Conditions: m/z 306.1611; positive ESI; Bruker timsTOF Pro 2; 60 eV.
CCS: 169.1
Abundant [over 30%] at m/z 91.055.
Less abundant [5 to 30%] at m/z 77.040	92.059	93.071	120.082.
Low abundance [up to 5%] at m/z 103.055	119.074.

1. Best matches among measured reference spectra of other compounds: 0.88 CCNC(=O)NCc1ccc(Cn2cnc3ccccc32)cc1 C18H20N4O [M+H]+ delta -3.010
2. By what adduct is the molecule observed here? [M+H]+
3. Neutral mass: 305.1528
4. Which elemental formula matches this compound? C19H19N3O
5. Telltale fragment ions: 91.055 = benzyl/tropylium, 77.040 = phenyl
6. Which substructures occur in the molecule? amide, benzene ring, pyrazole
7. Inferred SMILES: O=C(Cc1ccccc1)NCc1ccc(Cn2cccn2)cc1
8. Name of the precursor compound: 2-phenyl-N-({4-[(1H-pyrazol-1-yl)methyl]phenyl}methyl)acetamide
